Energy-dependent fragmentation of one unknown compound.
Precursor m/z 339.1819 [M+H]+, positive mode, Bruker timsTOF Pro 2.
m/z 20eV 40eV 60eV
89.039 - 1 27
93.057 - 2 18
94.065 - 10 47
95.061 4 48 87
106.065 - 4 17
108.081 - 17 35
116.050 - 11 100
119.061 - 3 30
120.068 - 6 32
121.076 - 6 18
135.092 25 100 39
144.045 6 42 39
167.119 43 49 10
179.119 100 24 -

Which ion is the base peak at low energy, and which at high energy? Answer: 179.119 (C10H15N2O+) and 116.050 (C8H6N+), respectively.
fragments: 179.119 C10H15N2O+; 167.119 C9H15N2O+; 144.045 C9H6NO+; 135.092 C8H11N2+; 121.076 C7H9N2+; 120.068 C7H8N2+; 119.061 C7H7N2+; 116.050 C8H6N+
formula: C19H22N4O2
smiles: c1(C2OCCCC2CNC(=O)c2ccc(C#N)cc2C)cnn(C)c1
